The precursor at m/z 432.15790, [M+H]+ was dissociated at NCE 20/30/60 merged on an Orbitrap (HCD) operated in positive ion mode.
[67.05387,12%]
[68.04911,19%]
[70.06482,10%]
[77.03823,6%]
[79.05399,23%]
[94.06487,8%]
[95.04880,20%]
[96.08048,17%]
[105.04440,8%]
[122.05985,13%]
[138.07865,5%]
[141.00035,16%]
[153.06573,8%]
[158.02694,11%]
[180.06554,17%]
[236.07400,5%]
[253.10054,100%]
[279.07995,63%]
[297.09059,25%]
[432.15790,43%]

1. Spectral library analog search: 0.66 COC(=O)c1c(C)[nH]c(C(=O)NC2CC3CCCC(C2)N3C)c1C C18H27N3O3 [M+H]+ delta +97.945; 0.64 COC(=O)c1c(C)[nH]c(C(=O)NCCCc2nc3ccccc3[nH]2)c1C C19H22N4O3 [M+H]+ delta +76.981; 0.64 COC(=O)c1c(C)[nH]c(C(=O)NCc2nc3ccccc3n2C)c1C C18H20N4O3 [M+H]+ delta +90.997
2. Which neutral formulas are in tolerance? C16H26ClN7O3S (0.0 ppm), C21H25N3O5S (-2.0 ppm), C19H24F3N3O3S (+3.7 ppm); 91 CHNOPSFCl formulas within 5 ppm
3. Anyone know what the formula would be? C21H25N3O5S
4. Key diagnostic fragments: 70.06482 = pyrrolinium (proline/pyrrolidine immonium)
5. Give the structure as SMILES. COc1cc(NC(=O)N2CC3CC2CC3NS(=O)(=O)c2ccccc2)cc(OC)c1
